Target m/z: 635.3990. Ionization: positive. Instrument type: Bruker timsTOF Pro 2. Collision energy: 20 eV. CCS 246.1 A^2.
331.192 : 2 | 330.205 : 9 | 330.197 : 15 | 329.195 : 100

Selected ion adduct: [2M+Na]+. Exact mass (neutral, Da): 306.2056. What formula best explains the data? C16H26N4O2. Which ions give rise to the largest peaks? 329.195 C16H26N4NaO2+.
